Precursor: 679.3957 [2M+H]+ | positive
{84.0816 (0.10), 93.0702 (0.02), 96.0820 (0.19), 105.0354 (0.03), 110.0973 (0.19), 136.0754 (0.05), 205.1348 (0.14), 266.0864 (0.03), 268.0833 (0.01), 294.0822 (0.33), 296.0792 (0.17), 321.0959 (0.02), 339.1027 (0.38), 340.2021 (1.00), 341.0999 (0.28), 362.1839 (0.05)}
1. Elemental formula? C20H25N3O2
2. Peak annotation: 340.2021 C20H26N3O2+; 110.0973 C7H12N+; 96.0820 C6H10N+
3. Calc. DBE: 10
4. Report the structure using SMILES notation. CN(C(=O)c1ccccc1)C1CC2CCC(C1)N2C(=O)CCCC#N
5. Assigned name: N-[8-(4-cyanobutanoyl)-8-azabicyclo[3.2.1]octan-3-yl]-N-methylbenzamide
6. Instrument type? Bruker timsTOF Pro 2
7. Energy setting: stepped 20/40/60 eV
8. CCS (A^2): 251.0
